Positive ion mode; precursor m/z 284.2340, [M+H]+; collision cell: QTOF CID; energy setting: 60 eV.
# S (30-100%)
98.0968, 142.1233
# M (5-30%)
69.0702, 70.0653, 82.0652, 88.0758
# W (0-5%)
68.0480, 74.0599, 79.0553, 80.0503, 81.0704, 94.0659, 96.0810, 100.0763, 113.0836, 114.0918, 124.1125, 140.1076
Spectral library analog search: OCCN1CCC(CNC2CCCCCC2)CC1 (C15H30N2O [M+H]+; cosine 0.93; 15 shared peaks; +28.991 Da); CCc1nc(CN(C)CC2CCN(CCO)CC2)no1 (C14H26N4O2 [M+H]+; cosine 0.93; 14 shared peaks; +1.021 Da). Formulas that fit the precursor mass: C15H29N3O2 (+2.6 ppm), C8H26FN9O (+8.1 ppm). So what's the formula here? C15H29N3O2. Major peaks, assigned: 142.1233 C8H16NO+; 98.0968 C6H12N+; 82.0652 C5H8N+. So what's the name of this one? N-(cyclopropylmethyl)-2-({[1-(2-hydroxyethyl)piperidin-4-yl]methyl}(methyl)amino)acetamide. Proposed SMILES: CN(CC(=O)NCC1CC1)CC1CCN(CCO)CC1.
